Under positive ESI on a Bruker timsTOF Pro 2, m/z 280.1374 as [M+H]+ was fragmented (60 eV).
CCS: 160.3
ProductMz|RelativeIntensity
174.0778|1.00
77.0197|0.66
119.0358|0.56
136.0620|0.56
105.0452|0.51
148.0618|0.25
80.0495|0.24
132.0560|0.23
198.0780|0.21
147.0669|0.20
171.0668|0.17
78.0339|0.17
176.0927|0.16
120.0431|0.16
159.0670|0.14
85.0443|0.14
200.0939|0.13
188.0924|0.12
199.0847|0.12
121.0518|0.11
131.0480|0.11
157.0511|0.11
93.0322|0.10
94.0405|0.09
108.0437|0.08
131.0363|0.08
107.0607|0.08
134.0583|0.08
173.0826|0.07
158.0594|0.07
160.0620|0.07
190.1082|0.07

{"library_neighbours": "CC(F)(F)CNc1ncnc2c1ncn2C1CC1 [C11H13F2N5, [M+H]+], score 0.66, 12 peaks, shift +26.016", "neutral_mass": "279.1296", "formula": "C13H15F2N5", "fragments": "174.0778 C8H8N5+, 119.0358 C5H3N4+, 77.0197 C3H3F2+", "smiles": "CC1(CNc2ncnc3c2ncn3C2CC2)CC1(F)F"}
